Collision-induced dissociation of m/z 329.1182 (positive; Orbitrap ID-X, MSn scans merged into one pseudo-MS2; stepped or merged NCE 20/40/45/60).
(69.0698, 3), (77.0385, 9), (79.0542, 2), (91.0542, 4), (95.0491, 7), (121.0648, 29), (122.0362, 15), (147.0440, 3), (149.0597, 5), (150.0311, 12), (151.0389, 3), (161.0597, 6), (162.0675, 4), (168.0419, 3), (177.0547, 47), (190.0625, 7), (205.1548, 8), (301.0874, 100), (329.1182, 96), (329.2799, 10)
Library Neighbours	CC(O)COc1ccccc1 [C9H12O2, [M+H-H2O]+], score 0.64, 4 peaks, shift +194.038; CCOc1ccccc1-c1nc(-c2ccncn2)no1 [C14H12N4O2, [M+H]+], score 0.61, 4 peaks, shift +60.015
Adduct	[M+H]+
Formula	C19H17FO4
Name	7-ethoxy-3-(4-fluorophenoxy)-2,8-dimethyl-4H-chromen-4-one
Smiles	CCOc1ccc2c(=O)c(Oc3ccc(F)cc3)c(C)oc2c1C
